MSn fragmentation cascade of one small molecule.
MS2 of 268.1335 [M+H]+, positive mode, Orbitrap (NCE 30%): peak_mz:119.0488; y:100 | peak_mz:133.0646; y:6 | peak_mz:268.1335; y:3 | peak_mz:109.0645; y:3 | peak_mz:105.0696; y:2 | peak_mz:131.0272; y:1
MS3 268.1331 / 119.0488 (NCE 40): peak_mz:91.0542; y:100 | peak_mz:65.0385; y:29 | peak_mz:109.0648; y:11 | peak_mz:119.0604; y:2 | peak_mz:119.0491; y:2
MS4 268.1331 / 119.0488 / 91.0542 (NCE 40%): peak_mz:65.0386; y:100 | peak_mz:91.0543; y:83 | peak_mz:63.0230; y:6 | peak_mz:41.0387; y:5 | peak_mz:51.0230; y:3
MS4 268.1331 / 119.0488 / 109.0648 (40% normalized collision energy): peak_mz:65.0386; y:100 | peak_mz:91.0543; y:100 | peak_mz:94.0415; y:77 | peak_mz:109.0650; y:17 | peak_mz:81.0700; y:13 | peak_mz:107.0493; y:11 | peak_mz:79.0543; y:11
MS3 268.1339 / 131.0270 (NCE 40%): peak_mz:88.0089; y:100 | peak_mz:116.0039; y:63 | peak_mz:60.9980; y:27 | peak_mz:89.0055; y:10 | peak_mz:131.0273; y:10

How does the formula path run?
C17H18NO2+, minus C9H11NO gives C8H7O+, minus CO gives C7H7+
Which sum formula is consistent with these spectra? C17H17NO2
Elucidated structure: Cc1cccc(C(=O)NC2COc3ccccc3C2)c1
